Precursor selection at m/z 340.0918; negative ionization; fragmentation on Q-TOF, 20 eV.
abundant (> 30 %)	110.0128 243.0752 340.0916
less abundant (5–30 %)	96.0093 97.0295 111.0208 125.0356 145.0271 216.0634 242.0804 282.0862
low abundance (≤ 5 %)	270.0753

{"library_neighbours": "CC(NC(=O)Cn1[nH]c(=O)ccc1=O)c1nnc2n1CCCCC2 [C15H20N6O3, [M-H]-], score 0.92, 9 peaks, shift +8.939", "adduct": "[M-H]-", "neutral_mass": "341.0987", "formula": "C15H14F3N3O3", "smiles": "CC(NC(=O)Cn1[nH]c(=O)ccc1=O)c1ccc(C(F)(F)F)cc1"}
